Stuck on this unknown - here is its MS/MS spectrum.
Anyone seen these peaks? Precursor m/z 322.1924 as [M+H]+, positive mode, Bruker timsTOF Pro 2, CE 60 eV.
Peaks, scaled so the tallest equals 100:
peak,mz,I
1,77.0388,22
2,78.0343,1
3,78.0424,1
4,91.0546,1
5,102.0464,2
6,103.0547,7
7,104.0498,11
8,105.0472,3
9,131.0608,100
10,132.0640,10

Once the [M+H]+ adduct is accounted for, M = 322.1924 - 1.0073 = 321.1851 Da.
formula_candidates=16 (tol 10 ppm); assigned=C20H23N3O; error=+3.1 ppm; rdbe=11
My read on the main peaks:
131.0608 C8H7N2+, loss of C12H17NO
103.0547 C8H7+, loss of C12H17N3O
77.0388 C6H5+, loss of C14H19N3O; phenyl
Fragment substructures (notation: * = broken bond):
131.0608 *Cc1cccc2cn[nH]c12
77.0388 *c1ccccc1
Match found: C20H23N3O / c1ccc(C2(CNCc3cccc4cn[nH]c34)CCOCC2)cc1
